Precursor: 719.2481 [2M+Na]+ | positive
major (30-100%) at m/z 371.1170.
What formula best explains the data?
C18H18F2N2O3
Instrument:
Bruker timsTOF Pro 2
CE:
40 eV
Collision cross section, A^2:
257.6
